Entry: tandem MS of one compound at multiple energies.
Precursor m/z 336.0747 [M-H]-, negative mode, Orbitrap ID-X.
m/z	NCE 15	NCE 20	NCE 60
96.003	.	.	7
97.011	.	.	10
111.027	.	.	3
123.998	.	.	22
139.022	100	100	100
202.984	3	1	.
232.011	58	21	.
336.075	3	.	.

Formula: C16H19NO3S2
Compound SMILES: CC(=O)c1ccc(CCNS(=O)(=O)CCc2ccccc2)s1
